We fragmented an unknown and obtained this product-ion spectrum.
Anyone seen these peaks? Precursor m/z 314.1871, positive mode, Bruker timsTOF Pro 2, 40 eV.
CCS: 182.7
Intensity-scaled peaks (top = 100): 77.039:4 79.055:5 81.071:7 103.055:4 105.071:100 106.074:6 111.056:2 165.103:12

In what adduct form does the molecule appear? [M+H]+
Which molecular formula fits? C18H23N3O2
Structure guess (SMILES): Cc1noc(C2CCC(NC3COCc4ccccc43)CC2)n1
Q: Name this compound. N-[4-(3-methyl-1,2,4-oxadiazol-5-yl)cyclohexyl]-3,4-dihydro-1H-2-benzopyran-4-amine
